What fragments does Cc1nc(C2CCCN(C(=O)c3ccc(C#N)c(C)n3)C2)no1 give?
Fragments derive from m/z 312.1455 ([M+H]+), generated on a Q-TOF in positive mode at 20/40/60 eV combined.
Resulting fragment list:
63.0232: 3, 90.0341: 26, 109.0763: 15, 117.0450: 100, 119.0600: 3, 145.0398: 8, 150.1023: 2, 160.0510: 3, 241.1094: 3, 252.1248: 16, 270.1353: 83, 312.1457: 55
Collision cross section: 172.7
